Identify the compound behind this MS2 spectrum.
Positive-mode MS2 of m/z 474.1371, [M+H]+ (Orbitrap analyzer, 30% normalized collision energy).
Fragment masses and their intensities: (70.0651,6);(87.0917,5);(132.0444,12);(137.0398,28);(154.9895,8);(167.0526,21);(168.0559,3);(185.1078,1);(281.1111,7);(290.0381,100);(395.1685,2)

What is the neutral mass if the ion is [M+H]+? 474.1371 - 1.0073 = 473.1298 Da.
164 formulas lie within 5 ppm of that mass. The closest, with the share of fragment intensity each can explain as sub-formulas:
C16H19F3N9O3P -0.5 ppm, 88%
C17H19ClF3N9O2 -0.9 ppm, 89%
C27H21ClFN3O2 -1.7 ppm, 89%
Equally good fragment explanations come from C27H21ClFN3O2 and C17H19ClF3N9O2. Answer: C27H21ClFN3O2, with -1.7 ppm error and RDBE 18.
Annotated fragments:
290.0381 C15H10ClFNO2+, loss of C12H12N2
137.0398 C8H6FO+, loss of C19H16ClN3O
132.0444 C8H6NO+, loss of C19H16ClFN2O
Pieces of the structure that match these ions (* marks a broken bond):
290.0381 *C(=O)c1ccc(NC(=O)c2cc(F)ccc2C)cc1Cl
137.0398 *C(=O)c1cc(F)ccc1C
132.0444 *NC(=O)c1cc(*)ccc1C
What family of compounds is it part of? Benzenoids > Benzene and substituted derivatives > Anilides
The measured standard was Lixivaptan (C27H21ClFN3O2), SMILES Cc1ccc(F)cc1C(=O)Nc1ccc(C(=O)N2Cc3cccn3Cc3ccccc32)c(Cl)c1.
